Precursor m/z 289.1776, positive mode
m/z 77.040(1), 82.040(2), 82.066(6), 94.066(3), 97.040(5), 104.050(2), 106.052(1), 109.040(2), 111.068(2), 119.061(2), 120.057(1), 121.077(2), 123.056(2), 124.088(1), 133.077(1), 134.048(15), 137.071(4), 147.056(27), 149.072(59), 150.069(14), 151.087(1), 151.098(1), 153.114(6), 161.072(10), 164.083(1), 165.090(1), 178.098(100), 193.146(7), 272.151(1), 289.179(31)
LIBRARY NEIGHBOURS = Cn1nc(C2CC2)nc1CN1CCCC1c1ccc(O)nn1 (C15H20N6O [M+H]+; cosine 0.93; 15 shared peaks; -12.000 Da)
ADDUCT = [M+H]+
NEUTRAL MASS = 288.1699
CANDIDATE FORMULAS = C14H20N6O (+1.6 ppm), C12H25N4O2P (-4.1 ppm), C19H22F2 (+4.7 ppm); 14 CHNOPSFCl formulas within 10 ppm
FORMULA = C14H20N6O
SMILES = CC(C)n1ncnc1CN1CCCC1c1ccc(O)nn1
INSTRUMENT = Bruker timsTOF Pro 2
COLLISION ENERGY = 20/40/60 eV combined
CCS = 164.9
